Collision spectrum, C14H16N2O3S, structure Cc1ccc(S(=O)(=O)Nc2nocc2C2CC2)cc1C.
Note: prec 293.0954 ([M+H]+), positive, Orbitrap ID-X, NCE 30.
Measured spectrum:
<mass>79.0540 95.0602 96.0680 103.0541 105.0697 107.0855 108.0443 120.0807 123.0803 124.0631 133.0760 169.0321</mass>
<I>13 47 4 6 100 4 15 4 92 7 60 13</I>
<ann>"" "C5H7N2+" "C5H8N2+" "C8H7+" "C8H9+" "C8H11+" "C6H6NO+" "" "" "C6H8N2O+" "" "C8H9O2S+"</ann>
